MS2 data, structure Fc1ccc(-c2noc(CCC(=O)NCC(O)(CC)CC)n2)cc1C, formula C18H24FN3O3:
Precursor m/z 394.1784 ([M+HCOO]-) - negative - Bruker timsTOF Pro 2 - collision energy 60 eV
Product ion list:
strong (>30%): 95.0247 [C4H3N2O-] 98.0247 114.0347 134.0410 190.0550 [C10H7FN2O-] 203.0627 [C11H8FN2O-]
medium (5-30%): 70.0302 [C3H4NO-] 85.0403 [C3H5N2O-] 85.0657 [C5H9O-] 149.0523 [C8H6FN2-]
weak (<5%): 187.0708
CCS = 193.9
